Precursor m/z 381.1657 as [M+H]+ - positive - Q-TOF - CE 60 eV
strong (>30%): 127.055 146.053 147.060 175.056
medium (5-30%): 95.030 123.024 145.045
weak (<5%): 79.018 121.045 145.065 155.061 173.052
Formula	C19H25FN2O3S
Smiles	c1cc(-c2ccc(CN3CCCC(CN(C)S(C)(=O)=O)C3)o2)ccc1F
